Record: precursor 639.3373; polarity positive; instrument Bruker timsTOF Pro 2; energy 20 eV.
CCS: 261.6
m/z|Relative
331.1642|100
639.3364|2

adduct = [2M+Na]+
formula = C16H24N2O4
